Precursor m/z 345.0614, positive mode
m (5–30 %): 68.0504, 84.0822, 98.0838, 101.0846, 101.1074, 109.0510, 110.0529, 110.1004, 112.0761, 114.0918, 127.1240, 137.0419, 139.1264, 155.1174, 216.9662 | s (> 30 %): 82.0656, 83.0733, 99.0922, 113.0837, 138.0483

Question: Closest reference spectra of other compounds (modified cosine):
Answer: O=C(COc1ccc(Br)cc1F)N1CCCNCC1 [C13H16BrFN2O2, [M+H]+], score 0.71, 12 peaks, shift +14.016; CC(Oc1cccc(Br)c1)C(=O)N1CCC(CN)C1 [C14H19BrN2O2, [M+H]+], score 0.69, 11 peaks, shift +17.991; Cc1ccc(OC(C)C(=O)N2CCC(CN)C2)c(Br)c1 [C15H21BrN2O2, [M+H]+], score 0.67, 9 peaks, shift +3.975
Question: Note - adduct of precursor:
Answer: [M+H]+
Question: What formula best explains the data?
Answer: C14H18BrFN2O2
Question: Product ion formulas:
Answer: 216.9662 C8H7BrFO+, 138.0483 C8H7FO+, 127.1240 C7H15N2+, 113.0837 C6H11NO+, 110.0529 C7H7F+, 99.0922 C5H11N2+, 83.0733 C5H9N+, 82.0656 C5H8N+
Question: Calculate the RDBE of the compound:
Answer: 6
Question: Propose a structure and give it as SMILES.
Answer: CC(Oc1ccc(F)cc1Br)C(=O)N1CCCNCC1
Question: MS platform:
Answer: Bruker timsTOF Pro 2
Question: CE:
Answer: 40 eV
Question: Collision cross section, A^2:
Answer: 165.8
